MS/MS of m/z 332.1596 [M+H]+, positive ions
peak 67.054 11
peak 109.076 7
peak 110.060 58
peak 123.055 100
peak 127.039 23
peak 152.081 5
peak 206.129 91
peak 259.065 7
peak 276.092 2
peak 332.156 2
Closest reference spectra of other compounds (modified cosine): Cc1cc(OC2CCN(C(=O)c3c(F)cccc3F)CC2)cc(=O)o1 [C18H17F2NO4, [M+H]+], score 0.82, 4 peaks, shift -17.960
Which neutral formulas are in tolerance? C8H20F3N9S (+2.6 ppm), C17H21N3O4 (-2.7 ppm), C10H21N9O2S (-4.7 ppm); 20 CHNOPSFCl formulas within 5 ppm
From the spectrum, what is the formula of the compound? C17H21N3O4
Calculate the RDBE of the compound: 9
Deduced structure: n1c(C)cc(C(=O)N2CCC(Oc3cc(C)oc(=O)c3)CC2)n1C
Instrument: Orbitrap ID-X
Collision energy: NCE 30
